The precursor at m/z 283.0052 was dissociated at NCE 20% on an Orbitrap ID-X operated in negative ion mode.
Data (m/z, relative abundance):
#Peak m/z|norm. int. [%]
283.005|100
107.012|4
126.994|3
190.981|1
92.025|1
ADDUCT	[M-H]-
FORMULA	C10H9ClN4O2S
CLASS	Benzene and substituted derivatives / Benzenesulfonamides
GROUPS	aniline nitrogen; sulfonamide; benzene ring; aryl chloride
SMILES	Nc1ccc(S(=O)(=O)Nc2cncc(Cl)n2)cc1
NAME	Sulfaclozine
